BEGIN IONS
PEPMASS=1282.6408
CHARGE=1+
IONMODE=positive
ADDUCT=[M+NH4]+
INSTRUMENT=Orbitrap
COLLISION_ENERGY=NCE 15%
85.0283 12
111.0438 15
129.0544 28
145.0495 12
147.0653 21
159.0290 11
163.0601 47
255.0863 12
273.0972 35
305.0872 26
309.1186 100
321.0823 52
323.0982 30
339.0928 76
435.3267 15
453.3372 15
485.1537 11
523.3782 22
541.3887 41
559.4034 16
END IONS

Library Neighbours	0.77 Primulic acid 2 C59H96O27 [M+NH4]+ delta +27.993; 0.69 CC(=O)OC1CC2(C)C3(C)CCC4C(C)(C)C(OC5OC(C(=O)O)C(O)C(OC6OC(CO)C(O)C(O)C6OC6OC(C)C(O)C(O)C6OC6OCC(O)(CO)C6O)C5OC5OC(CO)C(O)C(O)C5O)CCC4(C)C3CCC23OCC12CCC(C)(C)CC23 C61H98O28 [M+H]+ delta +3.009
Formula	C60H96O28
Class	Terpene glycosides
Smiles	CC(=O)OC1C(OC(=O)C(C)C)C2(CO)C(CC1(C)C)C1=CCC3C4(C)CCC(OC5OC(C)C(OC6OC(C(=O)O)C(O)C(OC7OC(CO)C(O)C(O)C7OC7OC(CO)C(O)C(O)C7O)C6O)C(O)C5O)C(C)(C)C4CCC3(C)C1(C)C(O)C2O
